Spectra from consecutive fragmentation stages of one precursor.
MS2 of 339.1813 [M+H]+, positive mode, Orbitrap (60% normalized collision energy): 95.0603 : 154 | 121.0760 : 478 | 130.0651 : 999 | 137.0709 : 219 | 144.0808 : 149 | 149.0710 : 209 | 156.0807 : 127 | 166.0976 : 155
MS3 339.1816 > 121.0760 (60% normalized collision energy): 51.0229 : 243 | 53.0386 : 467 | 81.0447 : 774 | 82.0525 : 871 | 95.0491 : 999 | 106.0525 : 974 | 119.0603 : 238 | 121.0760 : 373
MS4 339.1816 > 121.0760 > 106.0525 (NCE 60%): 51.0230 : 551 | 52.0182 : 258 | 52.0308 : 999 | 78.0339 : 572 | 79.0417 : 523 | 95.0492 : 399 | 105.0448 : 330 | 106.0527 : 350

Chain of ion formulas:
C19H23N4O2+ -(C12H14N2O2)-> C7H9N2+ -(CH3)-> C6H6N2+
Write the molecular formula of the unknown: C19H22N4O2
Translate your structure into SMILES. O=C(NC(CO)Cc1c[nH]c2ccccc12)C1CCc2nccn2C1
